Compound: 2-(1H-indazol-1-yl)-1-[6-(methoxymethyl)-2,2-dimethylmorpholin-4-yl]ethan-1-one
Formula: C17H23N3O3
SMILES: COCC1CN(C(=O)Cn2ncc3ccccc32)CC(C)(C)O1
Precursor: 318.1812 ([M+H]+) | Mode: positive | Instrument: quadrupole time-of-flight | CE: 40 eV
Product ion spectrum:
minor, ≤ 5 %: 84.0815, 110.0971, 98.0972 | moderate, 5–30 %: 103.0554, 104.0519, 77.0393, 185.1081 | major, > 30 %: 131.0610
